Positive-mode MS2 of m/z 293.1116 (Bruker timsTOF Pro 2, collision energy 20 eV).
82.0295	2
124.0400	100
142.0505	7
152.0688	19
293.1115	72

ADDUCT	[M+H]+
NEUTRAL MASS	292.1035
FORMULA	C12H15F3N2O3
PRECURSOR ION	C12H16F3N2O3+
FRAGMENTS	152.0688 C6H9F3N+
RDBE	5
SMILES	Cc1nc(C(=O)N2CCCC(O)(C(F)(F)F)C2)c(C)o1
